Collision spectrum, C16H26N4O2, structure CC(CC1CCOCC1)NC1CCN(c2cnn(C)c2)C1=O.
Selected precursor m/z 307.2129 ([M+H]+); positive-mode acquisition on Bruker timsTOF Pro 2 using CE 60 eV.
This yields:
Abundant, 30-100%: 108.056; 110.072
Less abundant, 5-30%: 82.040; 95.061; 107.049; 109.051; 110.035; 122.070; 128.049; 128.106; 136.051; 136.088; 164.084
Low abundance, 0-5%: 67.054; 83.059; 96.043; 105.045; 109.077; 109.102; 167.094
CCS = 179.1
